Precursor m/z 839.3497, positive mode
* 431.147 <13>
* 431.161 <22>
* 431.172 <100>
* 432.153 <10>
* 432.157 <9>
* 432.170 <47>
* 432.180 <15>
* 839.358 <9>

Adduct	[2M+Na]+
Formula	C22H24N4O4
Instrument	Bruker timsTOF Pro 2
Collision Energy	20 eV
Ccs	276.1
